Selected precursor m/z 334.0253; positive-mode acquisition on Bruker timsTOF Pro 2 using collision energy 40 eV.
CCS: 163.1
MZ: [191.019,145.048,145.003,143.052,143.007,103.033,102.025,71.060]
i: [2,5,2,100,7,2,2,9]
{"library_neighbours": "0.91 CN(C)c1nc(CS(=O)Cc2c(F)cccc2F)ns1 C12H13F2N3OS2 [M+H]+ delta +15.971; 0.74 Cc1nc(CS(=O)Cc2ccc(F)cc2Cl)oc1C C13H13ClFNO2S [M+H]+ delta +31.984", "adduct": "[M+H]+", "formula": "C12H13ClFN3OS2", "smiles": "CN(C)c1nc(CS(=O)Cc2c(F)cccc2Cl)ns1"}
